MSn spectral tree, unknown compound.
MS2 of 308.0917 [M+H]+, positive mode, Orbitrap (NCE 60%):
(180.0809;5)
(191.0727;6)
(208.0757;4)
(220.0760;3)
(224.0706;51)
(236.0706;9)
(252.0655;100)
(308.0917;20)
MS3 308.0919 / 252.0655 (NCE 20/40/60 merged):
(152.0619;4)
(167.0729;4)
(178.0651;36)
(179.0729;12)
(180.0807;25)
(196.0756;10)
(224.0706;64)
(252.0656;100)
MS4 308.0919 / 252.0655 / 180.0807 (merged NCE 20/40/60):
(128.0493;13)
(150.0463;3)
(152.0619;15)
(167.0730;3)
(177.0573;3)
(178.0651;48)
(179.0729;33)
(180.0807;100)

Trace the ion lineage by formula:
C18H14NO4+, minus C3H4O gives C15H10NO3+
{"formula": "C18H13NO4", "smiles": "O=C(O)c1cc(-c2ccc3c(c2)OCCO3)nc2ccccc12"}
